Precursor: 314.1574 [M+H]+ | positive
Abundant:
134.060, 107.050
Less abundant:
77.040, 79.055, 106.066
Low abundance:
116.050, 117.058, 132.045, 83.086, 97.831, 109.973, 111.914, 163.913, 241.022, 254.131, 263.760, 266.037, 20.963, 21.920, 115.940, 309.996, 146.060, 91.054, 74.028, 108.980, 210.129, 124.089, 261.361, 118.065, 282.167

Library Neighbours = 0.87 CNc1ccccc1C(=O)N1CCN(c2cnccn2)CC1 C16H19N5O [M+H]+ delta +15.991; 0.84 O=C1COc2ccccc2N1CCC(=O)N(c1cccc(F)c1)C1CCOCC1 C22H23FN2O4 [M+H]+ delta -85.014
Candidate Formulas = C13H22F3NO4 (+0.1 ppm), C16H24FNO2S (-3.4 ppm), C16H21F2NO3 (+3.7 ppm), C13H26Cl2FN3 (+4.3 ppm), C14H23F4NS (+4.4 ppm); 27 CHNOPSFCl formulas within 10 ppm
Formula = C16H21F2NO3
Fragments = 134.060 C8H8NO+, 116.050 C8H6N+
Smiles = c1(C)cccc(OC(F)F)c1NC(=O)COC1CCCCC1
Name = 2-(cyclohexyloxy)-N-[2-(difluoromethoxy)-6-methylphenyl]acetamide
Instrument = Bruker timsTOF Pro 2
Collision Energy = 60 eV
Ccs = 254.8
